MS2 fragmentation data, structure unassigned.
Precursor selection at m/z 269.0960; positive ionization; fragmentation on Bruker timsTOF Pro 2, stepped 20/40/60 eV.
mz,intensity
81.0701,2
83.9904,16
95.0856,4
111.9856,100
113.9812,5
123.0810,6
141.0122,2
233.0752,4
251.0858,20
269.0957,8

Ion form [M+H]+; neutral M computed as 269.0960 - 1.0073 = 268.0887.
28 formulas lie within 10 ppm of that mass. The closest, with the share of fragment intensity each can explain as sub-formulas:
C12H13F5O +0.3 ppm, 20%
C10H10F2N6O +1.1 ppm, 20%
C12H16N2O3S +2.1 ppm, 97%
C10H18FO5P +4.2 ppm, 22%
C12H16N2O3S explains m/z 83.9904 as C3H2NS+, a fragment for which C10H18FO5P has no subformula.
We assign C12H16N2O3S, which fits the MS/MS peaks best (+2.1 ppm; RDBE = 6).
Here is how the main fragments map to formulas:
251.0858 C12H15N2O2S+, loss of water (H2O)
233.0752 C12H13N2OS+, loss of two waters (H4O2)
123.0810 C8H11O+, loss of C4H6N2O2S
111.9856 C4H2NOS+, loss of C8H15NO2
95.0856 C7H11+, loss of C5H6N2O3S
83.9904 C3H2NS+, loss of C9H15NO3
Suggested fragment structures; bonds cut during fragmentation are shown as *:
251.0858 *C(=O)CCC1CCCCN1C(=O)c1cscn1
111.9856 *C(=O)c1cscn1
83.9904 *c1cscn1
The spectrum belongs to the C12H16N2O3S compound O=C(O)CCC1CCCCN1C(=O)c1cscn1.
